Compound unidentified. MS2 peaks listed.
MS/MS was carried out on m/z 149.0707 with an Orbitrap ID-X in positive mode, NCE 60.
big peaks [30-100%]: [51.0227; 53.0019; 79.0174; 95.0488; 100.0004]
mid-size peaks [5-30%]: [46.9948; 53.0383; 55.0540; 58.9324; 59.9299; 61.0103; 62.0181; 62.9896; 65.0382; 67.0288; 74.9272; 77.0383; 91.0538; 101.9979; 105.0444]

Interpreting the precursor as [M+H-H2O]+ gives M = 149.0707 + 17.0033, i.e. 166.0740 Da.
C8H10N2O2 is the only composition matching at 5 ppm (delta -1.4 ppm, RDBE 5).
Fragment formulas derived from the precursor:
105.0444 C6H5N2+, loss of C2H4O
67.0288 C3H3N2+, loss of C5H6O
55.0540 C4H7+, loss of C4H2N2O
53.0383 C4H5+, loss of C4H4N2O
Putative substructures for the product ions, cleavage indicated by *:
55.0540 *CCCC*
53.0383 *CCCC*
Taken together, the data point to O=C(O)c1cc2n(n1)CCCC2 (C8H10N2O2).
